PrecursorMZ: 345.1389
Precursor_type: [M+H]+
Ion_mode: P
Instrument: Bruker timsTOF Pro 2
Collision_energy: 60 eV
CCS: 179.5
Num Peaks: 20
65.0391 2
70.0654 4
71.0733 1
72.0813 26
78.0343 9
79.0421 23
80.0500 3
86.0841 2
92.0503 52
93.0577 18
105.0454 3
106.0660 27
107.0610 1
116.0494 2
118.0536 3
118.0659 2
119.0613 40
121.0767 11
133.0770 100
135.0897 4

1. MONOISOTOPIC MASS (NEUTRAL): 344.1307
2. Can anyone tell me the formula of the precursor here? C17H21N4O2S+
3. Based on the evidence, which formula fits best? C17H20N4O2S
4. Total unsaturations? 10
5. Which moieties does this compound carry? tertiary amine; nitrile; sulfonamide; benzene ring; pyridine
6. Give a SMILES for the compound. CN(C)CCN(Cc1ccccn1)S(=O)(=O)c1cccc(C#N)c1
